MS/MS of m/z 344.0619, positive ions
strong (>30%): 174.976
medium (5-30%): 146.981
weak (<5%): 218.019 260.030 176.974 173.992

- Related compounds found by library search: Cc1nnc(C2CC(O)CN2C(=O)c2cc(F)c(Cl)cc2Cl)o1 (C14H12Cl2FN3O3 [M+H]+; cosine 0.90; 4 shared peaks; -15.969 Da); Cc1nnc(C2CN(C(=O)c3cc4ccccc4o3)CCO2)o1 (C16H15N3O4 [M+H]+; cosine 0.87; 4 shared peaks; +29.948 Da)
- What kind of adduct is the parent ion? [M+H]+
- Formula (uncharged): C14H12ClF2N3O3
- What's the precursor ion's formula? C14H13ClF2N3O3+
- Which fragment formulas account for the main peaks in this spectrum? 218.019 C9H7ClF2NO+, 174.976 C7H2ClF2O+, 146.981 C6H2ClF2+
- IHD? 9
- Please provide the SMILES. Cc1nnc(C2CN(C(=O)c3ccc(F)c(Cl)c3F)CCO2)o1
- MS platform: Bruker timsTOF Pro 2
- CE: 40 eV
- Collision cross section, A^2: 170.5
